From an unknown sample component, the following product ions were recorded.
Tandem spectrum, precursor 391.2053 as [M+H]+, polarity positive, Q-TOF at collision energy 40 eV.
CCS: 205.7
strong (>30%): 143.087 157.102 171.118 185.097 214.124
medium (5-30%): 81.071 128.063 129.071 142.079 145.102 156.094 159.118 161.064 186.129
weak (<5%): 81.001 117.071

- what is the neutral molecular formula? C21H30N2O3S
- SMILES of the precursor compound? CCc1ccc(C2=CCN(C(=O)NC3CCC(S(C)(=O)=O)CC3)CC2)cc1
- What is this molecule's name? 4-(4-ethylphenyl)-N-(4-methanesulfonylcyclohexyl)-1,2,3,6-tetrahydropyridine-1-carboxamide
